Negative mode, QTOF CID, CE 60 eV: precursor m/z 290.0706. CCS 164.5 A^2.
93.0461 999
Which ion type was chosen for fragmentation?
[M-H]-
Molecular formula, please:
C14H14ClN3O2
Major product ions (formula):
93.0461 C5H5N2-
The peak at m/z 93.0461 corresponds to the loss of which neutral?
C9H8ClNO2
SMILES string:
COc1cc(Cl)ccc1C(=O)N1CCc2nc[nH]c2C1
What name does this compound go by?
5-(4-CHLORO-2-METHOXYBENZOYL)-4,5,6,7-TETRAHYDRO-1H-IMIDAZO[4,5-C]PYRIDINE
